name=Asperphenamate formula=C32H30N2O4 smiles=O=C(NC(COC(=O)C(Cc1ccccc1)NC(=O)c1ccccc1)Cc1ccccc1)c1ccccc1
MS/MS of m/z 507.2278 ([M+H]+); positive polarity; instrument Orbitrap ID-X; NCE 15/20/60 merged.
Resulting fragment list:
91.0538 73
105.0331 999
117.0694 453
122.0596 100
224.1070 186
238.1226 986
252.1018 162
256.1330 684
